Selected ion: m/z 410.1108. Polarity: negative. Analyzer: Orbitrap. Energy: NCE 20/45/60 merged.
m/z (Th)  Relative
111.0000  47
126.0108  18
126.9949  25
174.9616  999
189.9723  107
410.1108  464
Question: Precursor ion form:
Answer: [M-H]-
Question: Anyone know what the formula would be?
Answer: C19H23ClFN3O2S
Question: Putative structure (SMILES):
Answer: CN1CCN(C(CNS(=O)(=O)c2ccc(Cl)cc2)c2ccc(F)cc2)CC1
